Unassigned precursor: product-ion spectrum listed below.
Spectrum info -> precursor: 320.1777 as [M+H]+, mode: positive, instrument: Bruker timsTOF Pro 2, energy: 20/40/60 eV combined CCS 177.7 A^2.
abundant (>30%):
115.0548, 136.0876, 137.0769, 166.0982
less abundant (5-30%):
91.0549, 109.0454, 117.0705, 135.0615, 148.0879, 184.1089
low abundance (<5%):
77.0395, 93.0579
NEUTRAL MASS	319.1696
PRECURSOR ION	C17H23FN3O2+
FRAGMENTS	184.1089 C8H14N3O2+; 137.0769 C9H10F+; 135.0615 C9H8F+; 115.0548 C9H7+; 109.0454 C7H6F+
DIAGNOSTIC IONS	109.0454 = fluorobenzyl
FORMULA	C17H22FN3O2
RDBE	8
GROUPS	alcohol; benzene ring; aryl fluoride
NAME	4-({1-[(1S)-1-(4-fluoro-2-methylphenyl)ethyl]-1H-1,2,3-triazol-4-yl}methyl)oxan-4-ol
SMILES	Cc1cc(F)ccc1C(C)n1cc(CC2(O)CCOCC2)nn1
